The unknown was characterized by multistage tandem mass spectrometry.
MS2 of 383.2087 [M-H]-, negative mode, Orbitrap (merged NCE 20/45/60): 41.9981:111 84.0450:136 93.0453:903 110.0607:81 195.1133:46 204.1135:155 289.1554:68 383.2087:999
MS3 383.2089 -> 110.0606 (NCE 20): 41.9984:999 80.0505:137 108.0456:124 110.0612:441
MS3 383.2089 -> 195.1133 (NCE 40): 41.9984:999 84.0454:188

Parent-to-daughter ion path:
C21H27N4O3- -(C15H19N3O2)-> C6H8NO-
C21H27N4O3- -(C11H12N2O)-> C10H15N2O2-
1. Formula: C21H28N4O3
2. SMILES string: O=C(Nc1ccccn1)C1CCN(C(=O)C2CCN(C(=O)C3CC3)CC2)CC1
